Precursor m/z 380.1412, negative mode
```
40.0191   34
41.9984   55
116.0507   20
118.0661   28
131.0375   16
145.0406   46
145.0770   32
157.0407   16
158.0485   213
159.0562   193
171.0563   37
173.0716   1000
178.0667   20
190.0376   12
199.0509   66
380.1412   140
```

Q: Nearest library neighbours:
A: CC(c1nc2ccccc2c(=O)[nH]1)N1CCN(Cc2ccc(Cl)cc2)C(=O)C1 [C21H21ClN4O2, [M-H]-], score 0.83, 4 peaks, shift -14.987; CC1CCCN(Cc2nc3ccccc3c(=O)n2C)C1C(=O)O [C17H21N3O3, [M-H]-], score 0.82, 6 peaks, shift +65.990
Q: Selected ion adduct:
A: [M-H]-
Q: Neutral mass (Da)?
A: 381.1489
Q: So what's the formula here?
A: C21H20FN3O3
Q: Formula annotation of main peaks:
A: 173.0716 C10H9N2O-; 159.0562 C9H7N2O-; 158.0485 C9H6N2O-
Q: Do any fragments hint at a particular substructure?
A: 41.9984 = cyanate
Q: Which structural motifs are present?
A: amide; methoxy; benzene ring; pyrimidine; aryl fluoride
Q: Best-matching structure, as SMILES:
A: COc1cc2c(cc1F)CCC2NC(=O)Cn1c(C)nc2ccccc2c1=O
Q: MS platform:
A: Orbitrap ID-X, MSn scans merged into one pseudo-MS2
Q: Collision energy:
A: stepped or merged NCE 20/30/40/60
